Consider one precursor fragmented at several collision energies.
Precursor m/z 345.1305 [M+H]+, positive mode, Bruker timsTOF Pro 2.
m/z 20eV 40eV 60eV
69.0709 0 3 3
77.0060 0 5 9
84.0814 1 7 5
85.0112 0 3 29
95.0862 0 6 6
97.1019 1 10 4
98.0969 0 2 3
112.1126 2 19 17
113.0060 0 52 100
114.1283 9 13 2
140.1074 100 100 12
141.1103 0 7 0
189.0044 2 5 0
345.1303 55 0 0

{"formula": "C15H24N2O3S2", "smiles": "CCS(=O)(=O)c1ccc(CNC(=O)N2CCCCCC2C)s1", "name": "N-{[5-(ethanesulfonyl)thiophen-2-yl]methyl}-2-methylazepane-1-carboxamide"}
